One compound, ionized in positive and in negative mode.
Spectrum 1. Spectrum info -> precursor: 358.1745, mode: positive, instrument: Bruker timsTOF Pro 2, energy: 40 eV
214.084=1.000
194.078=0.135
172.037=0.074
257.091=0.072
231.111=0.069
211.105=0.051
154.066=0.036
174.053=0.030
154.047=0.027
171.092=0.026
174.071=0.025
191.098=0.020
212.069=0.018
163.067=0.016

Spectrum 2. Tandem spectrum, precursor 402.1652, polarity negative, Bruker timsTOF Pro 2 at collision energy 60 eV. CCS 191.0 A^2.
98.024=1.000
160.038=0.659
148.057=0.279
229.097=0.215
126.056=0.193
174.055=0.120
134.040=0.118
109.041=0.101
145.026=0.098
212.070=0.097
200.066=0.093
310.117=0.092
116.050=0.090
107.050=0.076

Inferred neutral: 357.1672 from 358.1745 as [M+H]+; 357.1670 from 402.1652 as [M+HCOO]-
{"formula": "C17H22F3N3O2", "fragments": "from the [M+HCOO]- precursor, 229.097 C13H13N2O2-, 160.038 C7H5F3N-, 148.057 C9H7FN-, 126.056 C6H8NO2-, 98.024 C4H4NO2-", "smiles": "O=C(NC1CCN(c2ccccc2C(F)(F)F)C1)NC1(CO)CCC1"}
